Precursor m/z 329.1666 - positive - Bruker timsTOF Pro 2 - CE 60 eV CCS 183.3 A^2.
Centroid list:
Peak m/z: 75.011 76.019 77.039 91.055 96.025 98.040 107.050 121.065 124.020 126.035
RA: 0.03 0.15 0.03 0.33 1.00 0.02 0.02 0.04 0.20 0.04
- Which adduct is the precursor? [M+H]+
- Annotated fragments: 124.020 C6H3FNO+, 121.065 C8H9O+, 96.025 C5H3FN+, 91.055 C7H7+, 76.019 C5H2N+
- Can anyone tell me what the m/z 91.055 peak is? C7H7+
- Which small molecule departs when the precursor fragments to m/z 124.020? C13H19NO
- Which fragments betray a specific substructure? 91.055 = benzyl/tropylium
- Give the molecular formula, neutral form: C19H21FN2O2
- What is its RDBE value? 10
- Contained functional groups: amide, methoxy, benzene ring, pyridine, piperidine, aryl fluoride
- In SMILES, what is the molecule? C1CC(Cc2ccccc2OC)CCN1C(=O)c1cncc(F)c1
